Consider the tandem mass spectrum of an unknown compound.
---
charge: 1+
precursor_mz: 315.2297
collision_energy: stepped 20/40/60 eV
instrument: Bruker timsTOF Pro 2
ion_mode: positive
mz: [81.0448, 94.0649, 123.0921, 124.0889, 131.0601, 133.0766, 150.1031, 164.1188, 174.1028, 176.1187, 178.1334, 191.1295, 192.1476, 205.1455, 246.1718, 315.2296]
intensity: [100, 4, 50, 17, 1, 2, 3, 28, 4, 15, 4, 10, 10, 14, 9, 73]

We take [M+H]+, so the intact neutral weighs 315.2297 - 1.0073 = 314.2224 Da.
Candidates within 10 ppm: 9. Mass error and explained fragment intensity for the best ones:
C17H26N6 +1.7 ppm, 88%
C14H27FN6O -2.0 ppm, 77%
C16H30N2O4 +5.9 ppm, 70%
C14H30N6S -9.0 ppm, 69%
Fragment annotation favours C17H26N6, with a +1.7 ppm error and RDBE of 8.
Fragment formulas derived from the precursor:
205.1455 C11H17N4+, loss of C6H10N2
191.1295 C10H15N4+, loss of C7H12N2
178.1334 C10H16N3+, loss of C7H11N3
176.1187 C10H14N3+, loss of C7H13N3
174.1028 C10H12N3+, loss of C7H15N3
164.1188 C9H14N3+, loss of C8H13N3
124.0889 C6H10N3+, loss of C11H17N3
123.0921 C7H11N2+, loss of C10H16N4
81.0448 C4H5N2+, loss of C13H22N4
Matched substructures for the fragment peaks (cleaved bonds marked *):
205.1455 *CN1CCCC1c1ccc(N(C)C)nn1
191.1295 *N1CCCC1c1ccc(N(C)C)nn1
124.0889 *c1ccc(N(C)C)nn1
123.0921 *Cc1ccnn1C(C)C
Conclusion: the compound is CC(C)n1nccc1CN1CCCC1c1ccc(N(C)C)nn1, formula C17H26N6.
